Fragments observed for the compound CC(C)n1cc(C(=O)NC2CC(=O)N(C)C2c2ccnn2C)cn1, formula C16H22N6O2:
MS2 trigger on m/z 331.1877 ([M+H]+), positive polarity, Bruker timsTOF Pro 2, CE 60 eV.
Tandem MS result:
mz, int
94.0652, 2.9
95.0244, 100.0
119.0611, 6.7
121.0766, 5.1
137.0716, 3.1
150.1035, 4.4
163.0742, 2.8
178.0979, 3.1
